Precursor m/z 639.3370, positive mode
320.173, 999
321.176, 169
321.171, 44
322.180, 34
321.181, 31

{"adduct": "[2M+H]+", "formula": "C15H21N5O3", "instrument": "Bruker timsTOF Pro 2", "collision_energy": "20 eV", "ccs": "271.4"}
